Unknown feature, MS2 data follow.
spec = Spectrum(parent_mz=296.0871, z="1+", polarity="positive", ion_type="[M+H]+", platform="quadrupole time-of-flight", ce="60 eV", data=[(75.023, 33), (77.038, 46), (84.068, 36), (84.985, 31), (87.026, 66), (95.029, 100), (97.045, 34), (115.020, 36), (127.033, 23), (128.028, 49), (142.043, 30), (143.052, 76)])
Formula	C13H14FN3O2S
Smiles	CC(C)c1nnc(NC(=O)COc2ccccc2F)s1
